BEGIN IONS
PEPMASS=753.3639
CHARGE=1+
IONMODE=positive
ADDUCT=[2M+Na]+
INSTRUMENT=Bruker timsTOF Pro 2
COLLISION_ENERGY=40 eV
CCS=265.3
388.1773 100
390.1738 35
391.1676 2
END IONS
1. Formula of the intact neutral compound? C19H28ClN3O2
